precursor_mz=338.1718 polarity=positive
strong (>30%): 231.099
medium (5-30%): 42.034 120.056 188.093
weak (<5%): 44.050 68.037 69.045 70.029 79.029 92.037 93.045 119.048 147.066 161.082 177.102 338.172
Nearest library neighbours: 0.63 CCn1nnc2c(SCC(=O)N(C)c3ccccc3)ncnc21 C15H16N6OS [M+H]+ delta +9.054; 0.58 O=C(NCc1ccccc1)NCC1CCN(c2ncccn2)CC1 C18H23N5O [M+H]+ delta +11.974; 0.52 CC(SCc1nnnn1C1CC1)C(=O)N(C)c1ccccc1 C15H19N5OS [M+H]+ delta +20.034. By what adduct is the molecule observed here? [M+H]+. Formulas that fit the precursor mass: C17H27N3S2 (-0.3 ppm), C17H19N7O (-1.7 ppm), C19H22F3NO (-2.4 ppm), C11H24ClF4N5 (-3.3 ppm), C11H24ClN7O3 (+4.8 ppm); 17 CHNOPSFCl formulas within 5 ppm. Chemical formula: C17H19N7O. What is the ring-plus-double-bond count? 12. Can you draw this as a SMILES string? Cc1ccc(NC(=O)NCCNc2ccc(-n3cccn3)nn2)cc1. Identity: 1-(2-((6-(1H-pyrazol-1-yl)pyridazin-3-yl)amino)ethyl)-3-(p-tolyl)urea. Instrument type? Orbitrap ID-X, MSn scans merged into one pseudo-MS2. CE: stepped or merged NCE 15/20/40/60.
